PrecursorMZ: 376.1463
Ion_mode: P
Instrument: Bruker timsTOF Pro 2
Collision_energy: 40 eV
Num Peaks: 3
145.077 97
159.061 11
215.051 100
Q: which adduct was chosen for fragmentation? [M+H]+. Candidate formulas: C15H18FN9S (+0.1 ppm), C22H18FN3O2 (+1.9 ppm), C15H31Cl2NO3S (-3.1 ppm), C14H28ClFNO5P (+3.4 ppm), C18H27Cl2NO3 (+5.9 ppm); 99 CHNOPSFCl formulas within 10 ppm. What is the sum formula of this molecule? C22H18FN3O2. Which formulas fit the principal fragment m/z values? 215.051 C13H8FO2+; 159.061 C11H8F+. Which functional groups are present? amide, benzene ring, imidazole, aryl fluoride. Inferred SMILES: O=C(NCCc1nc2ccccc2[nH]1)c1ccc(Oc2ccc(F)cc2)cc1. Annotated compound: N-[2-(1H-1,3-benzodiazol-2-yl)ethyl]-4-(4-fluorophenoxy)benzamide.
